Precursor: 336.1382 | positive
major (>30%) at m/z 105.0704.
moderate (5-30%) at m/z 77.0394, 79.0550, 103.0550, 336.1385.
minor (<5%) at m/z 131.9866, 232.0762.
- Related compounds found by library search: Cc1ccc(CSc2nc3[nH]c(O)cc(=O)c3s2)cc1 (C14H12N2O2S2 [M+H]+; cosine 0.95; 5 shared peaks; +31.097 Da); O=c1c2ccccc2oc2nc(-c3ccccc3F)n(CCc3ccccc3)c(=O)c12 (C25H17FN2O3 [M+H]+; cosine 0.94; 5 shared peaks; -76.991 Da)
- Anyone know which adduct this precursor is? [M+H]+
- What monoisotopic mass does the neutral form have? 335.1304
- Molecular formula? C16H21N3O3S
- Formula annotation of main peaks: 105.0704 C8H9+; 79.0550 C6H7+; 77.0394 C6H5+
- What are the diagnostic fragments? 77.0394 = phenyl
- What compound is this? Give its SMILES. O=S(=O)(CC1CCCC1)c1nnc(O)n1CCc1ccccc1
- Instrument: Bruker timsTOF Pro 2
- Collision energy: stepped 20/40/60 eV
- Collision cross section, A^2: 176.7
